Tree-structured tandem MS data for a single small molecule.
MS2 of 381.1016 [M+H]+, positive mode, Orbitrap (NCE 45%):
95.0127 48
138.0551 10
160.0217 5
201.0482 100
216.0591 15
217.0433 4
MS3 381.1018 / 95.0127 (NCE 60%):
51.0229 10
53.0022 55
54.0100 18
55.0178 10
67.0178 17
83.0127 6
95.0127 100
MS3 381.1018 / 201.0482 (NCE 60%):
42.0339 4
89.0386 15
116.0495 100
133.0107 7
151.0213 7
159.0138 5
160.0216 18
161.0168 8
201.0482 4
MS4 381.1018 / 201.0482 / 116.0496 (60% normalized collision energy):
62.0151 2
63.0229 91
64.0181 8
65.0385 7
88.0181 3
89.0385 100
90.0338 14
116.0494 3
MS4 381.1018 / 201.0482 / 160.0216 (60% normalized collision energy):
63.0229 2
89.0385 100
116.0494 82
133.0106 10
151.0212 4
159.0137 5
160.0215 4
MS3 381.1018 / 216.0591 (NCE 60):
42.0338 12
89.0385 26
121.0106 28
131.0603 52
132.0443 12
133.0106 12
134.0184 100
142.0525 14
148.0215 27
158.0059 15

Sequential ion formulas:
C19H17N4O3S+, minus C14H14N4OS gives C5H3O2+
C19H17N4O3S+, minus C8H7NO3 gives C11H10N3S+
- Elemental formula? C19H16N4O3S
- What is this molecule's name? N-(1-{3-[4-(2-METHYL-1,3-THIAZOL-4-YL)PHENYL]-1,2,4-OXADIAZOL-5-YL}ETHYL)FURAN-2-CARBOXAMIDE
- Give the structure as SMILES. Cc1nc(-c2ccc(-c3noc(C(C)NC(=O)c4ccco4)n3)cc2)cs1
